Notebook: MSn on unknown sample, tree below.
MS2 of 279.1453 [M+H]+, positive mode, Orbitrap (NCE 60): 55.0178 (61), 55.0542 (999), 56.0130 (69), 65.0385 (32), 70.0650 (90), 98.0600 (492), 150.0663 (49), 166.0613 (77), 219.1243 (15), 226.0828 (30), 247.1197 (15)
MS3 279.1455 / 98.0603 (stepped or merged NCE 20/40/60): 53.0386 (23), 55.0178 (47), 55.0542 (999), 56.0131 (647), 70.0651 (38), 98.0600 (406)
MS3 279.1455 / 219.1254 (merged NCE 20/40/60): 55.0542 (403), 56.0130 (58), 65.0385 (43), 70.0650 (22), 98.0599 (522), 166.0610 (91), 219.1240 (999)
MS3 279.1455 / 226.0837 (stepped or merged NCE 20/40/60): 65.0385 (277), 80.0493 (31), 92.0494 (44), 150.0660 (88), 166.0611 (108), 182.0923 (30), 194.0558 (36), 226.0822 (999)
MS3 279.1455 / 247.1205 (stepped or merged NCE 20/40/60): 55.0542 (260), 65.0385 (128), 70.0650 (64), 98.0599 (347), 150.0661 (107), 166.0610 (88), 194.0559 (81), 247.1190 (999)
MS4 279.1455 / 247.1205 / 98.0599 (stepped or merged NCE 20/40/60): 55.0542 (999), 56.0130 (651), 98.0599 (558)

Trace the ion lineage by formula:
C13H19N4O3+, minus C8H11N3O2 gives C5H8NO+
C13H19N4O3+, minus CH9O2 gives C12H10N4O+
C13H19N4O3+, minus CH4O gives C12H15N4O2+, minus C7H7N3O gives C5H8NO+
Formula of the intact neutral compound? C13H18N4O3. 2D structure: COC(=O)C1CCc2nnc(C(=O)N3CCCC3)n2C1.
